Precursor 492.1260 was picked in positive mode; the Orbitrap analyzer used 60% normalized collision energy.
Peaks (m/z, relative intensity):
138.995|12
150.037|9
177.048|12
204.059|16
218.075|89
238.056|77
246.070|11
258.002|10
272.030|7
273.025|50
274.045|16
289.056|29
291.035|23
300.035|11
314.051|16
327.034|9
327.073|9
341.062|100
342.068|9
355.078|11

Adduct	[M+H]+
Candidate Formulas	C30H21NO4S (-0.8 ppm), C25H22ClN5O2S (+0.9 ppm), C24H22N5O3PS (+1.3 ppm), C14H22Cl2F3N9O3 (+2.5 ppm); 197 CHNOPSFCl formulas within 5 ppm
Formula	C25H22ClN5O2S
Fragments	355.078 C18H16ClN4S+, 341.062 C17H14ClN4S+, 314.051 C16H13ClN3S+, 289.056 C15H14ClN2S+, 274.045 C15H13ClNS+, 218.075 C11H12N3S+, 204.059 C10H10N3S+, 177.048 C9H9N2S+
Smiles	Cc1sc2c(c1C)C(c1ccc(Cl)cc1)=NC(CC(=O)Nc1ccc(O)cc1)c1nnc(C)n1-2
Name	birabresib
